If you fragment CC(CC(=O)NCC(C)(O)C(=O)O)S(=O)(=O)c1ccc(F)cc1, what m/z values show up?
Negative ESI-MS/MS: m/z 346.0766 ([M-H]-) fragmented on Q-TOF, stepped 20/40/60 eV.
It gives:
95.030|408 <C6H4F->; 98.024|26 <C4H4NO2->
118.050|52 <C4H8NO3->; 140.072|41 <C7H10NO2->
158.992|999 <C6H4FO2S->; 186.077|507 <C8H12NO4->
346.077|270 <C14H17FNO6S->
